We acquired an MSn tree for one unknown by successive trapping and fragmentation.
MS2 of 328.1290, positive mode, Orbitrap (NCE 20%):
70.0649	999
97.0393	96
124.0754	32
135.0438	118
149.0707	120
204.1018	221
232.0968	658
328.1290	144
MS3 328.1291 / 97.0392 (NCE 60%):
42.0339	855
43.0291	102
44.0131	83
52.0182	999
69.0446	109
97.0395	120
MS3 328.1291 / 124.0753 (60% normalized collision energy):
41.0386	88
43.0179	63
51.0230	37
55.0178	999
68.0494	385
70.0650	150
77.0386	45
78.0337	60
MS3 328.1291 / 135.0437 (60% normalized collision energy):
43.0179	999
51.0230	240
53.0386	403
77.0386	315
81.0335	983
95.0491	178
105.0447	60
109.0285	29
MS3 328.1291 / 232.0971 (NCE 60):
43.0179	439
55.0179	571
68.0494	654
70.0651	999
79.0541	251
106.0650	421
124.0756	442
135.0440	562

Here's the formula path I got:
C17H18N3O4+, minus C13H13NO3 gives C4H5N2O+
C17H18N3O4+, minus C10H8N2O3 gives C7H10NO+
C17H18N3O4+, minus C9H11N3O2 gives C8H7O2+
C17H18N3O4+, minus C4H4N2O gives C13H14NO3+
ADDUCT: [M+H]+
FORMULA: C17H17N3O4
SMILES: O=C(C1COc2ccccc2O1)N1CCC(Oc2cccnn2)C1
